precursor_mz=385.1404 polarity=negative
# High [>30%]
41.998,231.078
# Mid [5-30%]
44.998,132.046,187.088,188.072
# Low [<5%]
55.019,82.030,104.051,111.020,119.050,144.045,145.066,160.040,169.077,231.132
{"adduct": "[M+HCOO]-", "neutral_mass": "340.1423", "candidate_formulas": "C19H20N2O4 (-0.3 ppm), C19H26ClFS (-1.7 ppm), C14H20F4N2O3 (+3.5 ppm), C12H22F6N2S (+4.1 ppm); 31 CHNOPSFCl formulas within 5 ppm", "formula": "C19H20N2O4", "smiles": "CC(NC(=O)OCc1ccccc1)C(=O)NCC(=O)c1ccccc1", "instrument": "Orbitrap ID-X, MSn scans merged into one pseudo-MS2", "collision_energy": "stepped or merged NCE 15/20/40/60"}
